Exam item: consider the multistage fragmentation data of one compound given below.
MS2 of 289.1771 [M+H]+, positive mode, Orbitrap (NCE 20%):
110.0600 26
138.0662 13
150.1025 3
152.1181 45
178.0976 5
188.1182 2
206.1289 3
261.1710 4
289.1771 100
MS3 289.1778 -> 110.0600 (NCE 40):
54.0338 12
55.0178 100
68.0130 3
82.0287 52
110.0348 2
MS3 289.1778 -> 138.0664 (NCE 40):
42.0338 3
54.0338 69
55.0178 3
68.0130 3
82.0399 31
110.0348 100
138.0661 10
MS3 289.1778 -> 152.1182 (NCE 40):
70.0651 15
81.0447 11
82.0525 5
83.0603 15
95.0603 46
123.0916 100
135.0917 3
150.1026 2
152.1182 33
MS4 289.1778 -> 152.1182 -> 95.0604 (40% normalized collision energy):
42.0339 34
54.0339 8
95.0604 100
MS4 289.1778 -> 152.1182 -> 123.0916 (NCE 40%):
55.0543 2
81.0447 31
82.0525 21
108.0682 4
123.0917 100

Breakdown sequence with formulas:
C14H21N6O+ -(C8H13N5)-> C6H8NO+
C14H21N6O+ -(C8H13N3)-> C6H8N3O+
C14H21N6O+ -(C6H7N3O)-> C8H14N3+ -(C3H7N)-> C5H7N2+
C14H21N6O+ -(C6H7N3O)-> C8H14N3+ -(CH3N)-> C7H11N2+
FORMULA: C14H20N6O
SMILES: c1c[nH]c(C2CCCN(C(=O)Cc3cn(CC)nn3)C2)n1
